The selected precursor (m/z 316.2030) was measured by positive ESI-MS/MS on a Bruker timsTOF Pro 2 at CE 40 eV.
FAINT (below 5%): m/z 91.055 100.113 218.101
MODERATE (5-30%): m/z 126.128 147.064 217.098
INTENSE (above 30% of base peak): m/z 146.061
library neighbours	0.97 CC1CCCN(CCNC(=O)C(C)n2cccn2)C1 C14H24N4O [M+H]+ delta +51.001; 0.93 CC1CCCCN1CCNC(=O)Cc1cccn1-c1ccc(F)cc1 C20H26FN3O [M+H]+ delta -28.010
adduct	[M+H]+
neutral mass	315.1947
formula	C18H25N3O2
fragments	217.098 C12H13N2O2+; 146.061 C9H8NO+; 126.128 C8H16N+
groups	amide; lactam; tertiary amine; benzene ring; pyrrolidine
smiles	CC1(C)CCN(CCNC(=O)CN2Cc3ccccc3C2=O)C1
name	N-[2-(3,3-dimethylpyrrolidin-1-yl)ethyl]-2-(1-oxo-2,3-dihydro-1H-isoindol-2-yl)acetamide
